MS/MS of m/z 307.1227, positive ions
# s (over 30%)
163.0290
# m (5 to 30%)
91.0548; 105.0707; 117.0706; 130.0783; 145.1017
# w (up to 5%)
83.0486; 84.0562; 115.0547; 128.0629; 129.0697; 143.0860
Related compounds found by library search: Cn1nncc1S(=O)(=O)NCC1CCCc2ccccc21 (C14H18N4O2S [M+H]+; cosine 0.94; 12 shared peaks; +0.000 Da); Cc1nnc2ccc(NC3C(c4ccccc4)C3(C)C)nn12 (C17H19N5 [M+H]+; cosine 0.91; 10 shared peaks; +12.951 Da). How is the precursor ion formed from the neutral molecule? [M+H]+. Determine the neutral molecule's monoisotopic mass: 306.1150. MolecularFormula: C14H18N4O2S. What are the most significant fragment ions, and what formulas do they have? 145.1017 C11H13+; 130.0783 C10H10+; 117.0706 C9H9+; 105.0707 C8H9+; 91.0548 C7H7+. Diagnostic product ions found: 91.0548 = benzyl/tropylium. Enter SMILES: Cn1nncc1S(=O)(=O)NC1C(c2ccccc2)C1(C)C. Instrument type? Bruker timsTOF Pro 2. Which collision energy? 40 eV. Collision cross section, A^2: 170.0.
